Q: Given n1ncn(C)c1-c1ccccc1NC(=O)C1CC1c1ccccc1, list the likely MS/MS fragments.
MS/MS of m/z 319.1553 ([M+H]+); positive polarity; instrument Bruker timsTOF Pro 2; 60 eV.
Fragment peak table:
# m/z	Intensität (%)
91.054	33
92.051	14
115.055	51
117.070	24
118.053	14
127.055	100
133.064	30
134.071	22
148.088	20
160.075	14
175.098	40
